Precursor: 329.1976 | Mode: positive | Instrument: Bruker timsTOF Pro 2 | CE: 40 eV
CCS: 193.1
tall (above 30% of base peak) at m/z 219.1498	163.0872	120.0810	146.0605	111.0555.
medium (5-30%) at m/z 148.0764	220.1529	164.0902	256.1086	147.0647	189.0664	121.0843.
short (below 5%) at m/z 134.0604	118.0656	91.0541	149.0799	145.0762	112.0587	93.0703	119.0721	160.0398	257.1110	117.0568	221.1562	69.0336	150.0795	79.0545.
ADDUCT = [M+H]+
FORMULA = C18H24N4O2
FRAGMENTS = 219.1498 C13H19N2O+; 163.0872 C9H11N2O+; 120.0810 C8H10N+
SMILES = CCC(C)NC(=O)c1ccc(NCc2nnc(C3CC3)o2)c(C)c1
